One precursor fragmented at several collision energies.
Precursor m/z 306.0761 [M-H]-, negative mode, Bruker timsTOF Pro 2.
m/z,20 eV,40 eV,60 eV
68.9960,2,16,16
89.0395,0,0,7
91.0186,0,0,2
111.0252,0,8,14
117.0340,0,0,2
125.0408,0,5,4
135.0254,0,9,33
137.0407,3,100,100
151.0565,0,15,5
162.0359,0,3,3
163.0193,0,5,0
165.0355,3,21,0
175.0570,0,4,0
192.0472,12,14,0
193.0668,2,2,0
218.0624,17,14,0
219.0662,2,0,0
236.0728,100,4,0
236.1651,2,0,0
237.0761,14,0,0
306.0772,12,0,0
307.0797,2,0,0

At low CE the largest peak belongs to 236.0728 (C12H11FNO3-); by high CE, 137.0407 (C8H6FO-) is largest.
Question: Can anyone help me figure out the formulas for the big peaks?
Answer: 236.0728 C12H11FNO3-; 218.0624 C12H9FNO2-; 192.0472 C7H8F2NO3-; 165.0355 C9H6FO2-; 151.0565 C9H8FO-; 137.0407 C8H6FO-; 135.0254 C8H4FO-; 111.0252 C6H4FO-
Question: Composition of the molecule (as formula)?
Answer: C13H13F4NO3
Question: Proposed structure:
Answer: CC(O)(CNC(=O)C1Cc2cc(F)ccc2O1)C(F)(F)F
Question: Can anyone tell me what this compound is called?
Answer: 5-fluoro-N-(3,3,3-trifluoro-2-hydroxy-2-methylpropyl)-2,3-dihydro-1-benzofuran-2-carboxamide
